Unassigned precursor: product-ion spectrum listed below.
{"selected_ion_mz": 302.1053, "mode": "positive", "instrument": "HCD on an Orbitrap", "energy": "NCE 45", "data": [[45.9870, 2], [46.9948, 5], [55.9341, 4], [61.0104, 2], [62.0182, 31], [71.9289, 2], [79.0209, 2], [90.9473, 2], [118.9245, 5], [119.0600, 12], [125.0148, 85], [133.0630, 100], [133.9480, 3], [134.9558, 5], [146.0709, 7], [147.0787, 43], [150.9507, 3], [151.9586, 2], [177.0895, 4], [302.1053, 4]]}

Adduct [M+H]+ -> M = 302.1053 - 1.0073 = 301.0980 Da
Mass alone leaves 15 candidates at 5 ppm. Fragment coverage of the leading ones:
C15H16N3O2P 0.0 ppm, 78%
C16H16ClN3O -0.6 ppm, 78%
C14H12FN5O2 +1.7 ppm, 78%
C11H13F2N5O3 -2.1 ppm, 78%
Fragments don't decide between C16H16ClN3O and C15H16N3O2P here. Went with C16H16ClN3O (-0.6 ppm, RDBE 10).
Annotated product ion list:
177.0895 C9H11N3O+, loss of C7H6Cl
147.0787 C8H9N3+, loss of C8H8ClO
146.0709 C8H8N3+, loss of C8H9ClO
133.0630 C7H7N3+, loss of C9H10ClO
125.0148 C7H6Cl+, loss of C9H11N3O; chlorobenzyl
119.0600 C7H7N2+, loss of C9H10ClNO
Cleavage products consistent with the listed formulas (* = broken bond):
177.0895 *n1c(NCCO)nc2ccccc21
133.0630 *Nc1nc2ccccc2n1*
125.0148 *Cc1cccc(Cl)c1
119.0600 *c1nc2ccccc2n1*
We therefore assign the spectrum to OCCNc1nc2ccccc2n1Cc1cccc(Cl)c1, a compound of formula C16H16ClN3O.
Other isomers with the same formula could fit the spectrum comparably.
